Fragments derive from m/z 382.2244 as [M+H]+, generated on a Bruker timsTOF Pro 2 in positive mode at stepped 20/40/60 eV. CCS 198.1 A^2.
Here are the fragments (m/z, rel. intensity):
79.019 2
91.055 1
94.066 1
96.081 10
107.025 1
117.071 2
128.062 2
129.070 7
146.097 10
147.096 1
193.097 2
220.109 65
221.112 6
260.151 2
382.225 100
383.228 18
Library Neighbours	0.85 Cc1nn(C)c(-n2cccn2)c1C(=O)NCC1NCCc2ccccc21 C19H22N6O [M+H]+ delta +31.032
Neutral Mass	381.2165
Formula	C21H27N5O2
Fragments	220.109 C11H14N3O2+; 146.097 C10H12N+; 129.070 C10H9+; 96.081 C6H10N+
Smiles	NC1CN(C(=O)c2cc3n(n2)CC2(CCNCC2)OC3)CC1c1ccccc1
